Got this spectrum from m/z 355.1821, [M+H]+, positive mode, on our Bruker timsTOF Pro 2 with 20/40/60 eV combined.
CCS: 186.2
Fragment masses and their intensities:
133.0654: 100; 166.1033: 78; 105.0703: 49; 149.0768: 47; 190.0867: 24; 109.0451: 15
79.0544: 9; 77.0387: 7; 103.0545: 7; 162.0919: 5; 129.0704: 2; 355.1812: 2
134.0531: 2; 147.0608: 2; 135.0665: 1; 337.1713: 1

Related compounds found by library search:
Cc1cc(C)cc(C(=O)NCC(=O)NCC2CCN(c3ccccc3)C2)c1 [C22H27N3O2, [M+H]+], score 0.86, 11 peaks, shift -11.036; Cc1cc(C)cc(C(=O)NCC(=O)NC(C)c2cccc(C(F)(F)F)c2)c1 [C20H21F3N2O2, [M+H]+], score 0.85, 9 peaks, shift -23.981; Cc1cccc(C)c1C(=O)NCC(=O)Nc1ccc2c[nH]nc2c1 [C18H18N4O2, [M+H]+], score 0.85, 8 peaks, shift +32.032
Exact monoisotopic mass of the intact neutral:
354.1744
Which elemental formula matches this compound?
C21H23FN2O2
Elemental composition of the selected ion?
C21H24FN2O2+
Neutral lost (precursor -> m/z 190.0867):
C10H12FN
Inferred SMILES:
Cc1cc(C)cc(C(=O)NCC(=O)N2CCCC2c2ccc(F)cc2)c1
